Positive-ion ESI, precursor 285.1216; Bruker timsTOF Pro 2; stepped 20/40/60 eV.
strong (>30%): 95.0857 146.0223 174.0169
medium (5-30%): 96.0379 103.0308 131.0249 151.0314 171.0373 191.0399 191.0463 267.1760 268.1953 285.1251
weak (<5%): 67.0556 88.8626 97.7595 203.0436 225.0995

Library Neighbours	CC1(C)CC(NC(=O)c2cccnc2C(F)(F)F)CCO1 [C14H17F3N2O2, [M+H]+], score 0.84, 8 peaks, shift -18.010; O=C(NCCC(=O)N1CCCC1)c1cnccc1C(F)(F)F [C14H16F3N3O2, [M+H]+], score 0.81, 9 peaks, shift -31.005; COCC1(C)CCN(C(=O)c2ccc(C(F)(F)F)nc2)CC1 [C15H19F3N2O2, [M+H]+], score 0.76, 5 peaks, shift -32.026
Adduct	[M+H-H2O]+
Formula	C14H17F3N2O2
Groups	amide, alcohol, pyridine, trifluoromethyl
Smiles	O=C(NCC(O)C1CCCC1)c1cccnc1C(F)(F)F
